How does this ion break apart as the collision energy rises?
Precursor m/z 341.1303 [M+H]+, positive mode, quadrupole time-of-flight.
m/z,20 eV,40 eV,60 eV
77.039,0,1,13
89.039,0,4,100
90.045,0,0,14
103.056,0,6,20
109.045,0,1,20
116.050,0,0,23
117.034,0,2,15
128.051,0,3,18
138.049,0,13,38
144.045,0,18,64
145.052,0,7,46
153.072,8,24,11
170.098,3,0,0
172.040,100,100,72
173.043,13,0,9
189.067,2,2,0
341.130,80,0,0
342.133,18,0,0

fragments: 153.072 C9H10FO+, 145.052 C9H7NO+, 138.049 C8H7FO+, 109.045 C7H6F+, 89.039 C7H5+, 77.039 C6H5+
formula: C19H17FN2O3
smiles: COc1cc(CCNC(=O)c2c[nH]c(=O)c3ccccc23)ccc1F
